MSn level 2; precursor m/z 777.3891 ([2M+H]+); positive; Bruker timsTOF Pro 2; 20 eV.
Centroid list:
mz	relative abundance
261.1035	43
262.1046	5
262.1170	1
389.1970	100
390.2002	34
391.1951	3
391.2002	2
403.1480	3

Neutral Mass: 388.1899
Formula: C23H24N4O2
Fragments: 389.1970 C23H25N4O2+, 261.1035 C17H13N2O+
Rdbe: 14
Smiles: CC(=O)N1CCN(Cc2ccc(NC(=O)c3nccc4ccccc34)cc2)CC1
